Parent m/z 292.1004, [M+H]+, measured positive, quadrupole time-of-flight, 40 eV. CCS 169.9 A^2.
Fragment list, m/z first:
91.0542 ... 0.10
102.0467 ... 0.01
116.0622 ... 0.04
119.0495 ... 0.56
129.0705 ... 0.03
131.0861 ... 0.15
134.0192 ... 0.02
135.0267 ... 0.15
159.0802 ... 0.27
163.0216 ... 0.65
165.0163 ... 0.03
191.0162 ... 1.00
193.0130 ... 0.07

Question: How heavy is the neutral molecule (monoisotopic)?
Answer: 291.0929
Question: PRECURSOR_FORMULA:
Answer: C15H18NO3S+
Question: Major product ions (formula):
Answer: 191.0162 C10H7O2S+, 163.0216 C9H7OS+, 135.0267 C8H7S+
Question: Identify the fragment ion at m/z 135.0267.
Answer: C8H7S+
Question: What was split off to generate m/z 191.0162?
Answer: C5H11NO
Question: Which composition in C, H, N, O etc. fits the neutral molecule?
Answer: C15H17NO3S
Question: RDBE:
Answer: 8
Question: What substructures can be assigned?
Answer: amide, alcohol, furan, thiophene
Question: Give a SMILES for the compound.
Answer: Cc1ccc(-c2ccc(C(=O)NCC3(CO)CC3)s2)o1
